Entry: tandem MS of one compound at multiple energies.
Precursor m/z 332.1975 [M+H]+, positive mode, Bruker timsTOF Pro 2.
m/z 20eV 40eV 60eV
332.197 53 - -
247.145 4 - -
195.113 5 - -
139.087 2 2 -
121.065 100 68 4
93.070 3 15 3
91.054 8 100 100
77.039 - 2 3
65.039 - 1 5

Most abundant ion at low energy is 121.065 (C8H9O+); at high energy it is 91.054 (C7H7+).
1. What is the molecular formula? C18H25N3O3
2. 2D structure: COCCn1cc(C2OCCC2NCc2ccccc2OC)cn1
